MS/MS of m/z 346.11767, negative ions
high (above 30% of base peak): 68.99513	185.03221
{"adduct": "[M-H]-", "formula": "C18H16F3N3O", "groups": "amide; benzene ring; imidazole; trifluoromethyl", "smiles": "Cc1cc(C)cc(NC(=O)Cn2c(C(F)(F)F)nc3ccccc32)c1", "instrument": "Orbitrap ID-X", "collision_energy": "60% (normalized)"}
